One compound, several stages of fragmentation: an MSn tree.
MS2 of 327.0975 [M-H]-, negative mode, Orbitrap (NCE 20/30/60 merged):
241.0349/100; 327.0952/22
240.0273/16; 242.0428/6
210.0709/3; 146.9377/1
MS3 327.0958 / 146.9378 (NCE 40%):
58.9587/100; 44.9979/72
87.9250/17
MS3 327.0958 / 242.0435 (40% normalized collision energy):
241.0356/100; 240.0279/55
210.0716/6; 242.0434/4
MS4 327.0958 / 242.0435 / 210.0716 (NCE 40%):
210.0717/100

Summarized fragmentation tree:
C18H16FN2OS-, minus C4H7NO gives C14H9FNS-, minus S gives C14H9FN-
Formula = C18H17FN2OS
Smiles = CC(=O)NCCSc1c(-c2ccc(F)cc2)[nH]c2ccccc12
